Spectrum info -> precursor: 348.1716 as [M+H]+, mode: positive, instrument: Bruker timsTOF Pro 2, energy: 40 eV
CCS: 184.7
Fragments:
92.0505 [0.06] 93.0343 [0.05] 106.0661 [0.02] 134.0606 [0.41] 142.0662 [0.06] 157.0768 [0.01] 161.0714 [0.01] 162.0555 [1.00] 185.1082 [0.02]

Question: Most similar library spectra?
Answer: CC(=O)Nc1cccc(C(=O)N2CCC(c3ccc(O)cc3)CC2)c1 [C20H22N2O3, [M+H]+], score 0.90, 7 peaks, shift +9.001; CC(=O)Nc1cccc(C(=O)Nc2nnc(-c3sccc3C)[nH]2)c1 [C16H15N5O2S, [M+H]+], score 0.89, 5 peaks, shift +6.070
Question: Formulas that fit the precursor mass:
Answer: C14H21N9S (+0.8 ppm), C10H26FN5O5S (+1.3 ppm), C21H21N3O2 (+2.7 ppm), C13H28ClF2N3OS (+9.7 ppm); 51 CHNOPSFCl formulas within 10 ppm
Question: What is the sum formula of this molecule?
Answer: C21H21N3O2
Question: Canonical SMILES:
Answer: CCN(Cc1ccc2ccccc2n1)C(=O)c1cccc(NC(C)=O)c1
